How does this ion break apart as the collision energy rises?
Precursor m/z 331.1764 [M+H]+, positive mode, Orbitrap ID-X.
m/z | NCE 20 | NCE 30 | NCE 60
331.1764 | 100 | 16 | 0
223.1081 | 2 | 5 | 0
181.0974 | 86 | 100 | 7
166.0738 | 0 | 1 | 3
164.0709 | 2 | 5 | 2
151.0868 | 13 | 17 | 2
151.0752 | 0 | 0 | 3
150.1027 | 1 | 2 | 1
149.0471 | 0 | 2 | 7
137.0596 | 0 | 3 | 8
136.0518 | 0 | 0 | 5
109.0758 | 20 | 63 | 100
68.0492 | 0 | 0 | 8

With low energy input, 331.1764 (C17H23N4O3+) is the prominent product ion; with high energy input, 109.0758 (C6H9N2+) is.
{"fragments": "181.0974 C9H13N2O2+; 151.0868 C8H11N2O+; 109.0758 C6H9N2+", "formula": "C17H22N4O3", "smiles": "COc1cccc(C=NNC(=O)CCc2c(C)n[nH]c2C)c1OC"}
